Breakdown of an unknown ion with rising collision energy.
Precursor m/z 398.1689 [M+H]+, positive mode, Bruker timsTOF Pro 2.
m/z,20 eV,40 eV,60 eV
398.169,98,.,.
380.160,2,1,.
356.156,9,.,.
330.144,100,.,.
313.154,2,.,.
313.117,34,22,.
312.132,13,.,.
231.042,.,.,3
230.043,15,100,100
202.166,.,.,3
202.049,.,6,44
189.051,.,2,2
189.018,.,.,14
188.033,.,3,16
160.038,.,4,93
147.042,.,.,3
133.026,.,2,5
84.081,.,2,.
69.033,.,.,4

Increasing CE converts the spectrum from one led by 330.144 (C15H19F3N3O2+) to one led by 230.043 (C10H7F3NO2+).
- Dominant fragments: 330.144 C15H19F3N3O2+; 313.117 C15H16F3N2O2+; 312.132 C15H17F3N3O+; 230.043 C10H7F3NO2+; 202.049 C9H7F3NO+; 188.033 C8H5F3NO+; 160.038 C7H5F3N+
- Provide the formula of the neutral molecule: C19H22F3N3O3
- Propose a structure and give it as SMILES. CC(=O)Nc1cc(C(=O)N2CCC(NC(=O)C3CC3)CC2)cc(C(F)(F)F)c1
